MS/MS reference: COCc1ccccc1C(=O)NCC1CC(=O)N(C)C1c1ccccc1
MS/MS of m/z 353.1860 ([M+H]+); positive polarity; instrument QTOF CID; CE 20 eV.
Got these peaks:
119.050	4
146.061	3
149.060	100
219.150	2
303.150	35
321.160	69
353.186	12
Ion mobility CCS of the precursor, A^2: 180.4
